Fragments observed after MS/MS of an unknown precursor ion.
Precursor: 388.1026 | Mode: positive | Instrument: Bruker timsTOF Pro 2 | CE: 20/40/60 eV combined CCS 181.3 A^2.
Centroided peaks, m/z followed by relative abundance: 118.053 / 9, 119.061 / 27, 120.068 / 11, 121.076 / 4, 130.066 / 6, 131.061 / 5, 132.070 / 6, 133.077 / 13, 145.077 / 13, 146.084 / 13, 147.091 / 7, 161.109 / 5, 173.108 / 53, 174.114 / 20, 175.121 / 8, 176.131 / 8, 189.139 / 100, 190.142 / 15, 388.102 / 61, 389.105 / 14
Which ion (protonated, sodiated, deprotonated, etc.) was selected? [M+H]+
Formula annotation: C19H22BrN3O
Structure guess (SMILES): O=C(CNc1ccccc1N1CCCCC1)Nc1ccccc1Br
Compound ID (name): N-(2-bromophenyl)-2-{[2-(piperidin-1-yl)phenyl]amino}acetamide
